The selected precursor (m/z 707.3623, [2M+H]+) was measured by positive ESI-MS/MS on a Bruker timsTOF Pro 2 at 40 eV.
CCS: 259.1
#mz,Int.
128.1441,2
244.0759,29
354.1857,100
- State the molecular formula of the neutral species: C17H27N3O3S
- Formula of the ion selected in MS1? C34H55N6O6S2+
- Predicted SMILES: CC(NC(=O)NC1CCCCCCC1)c1cccc(S(N)(=O)=O)c1
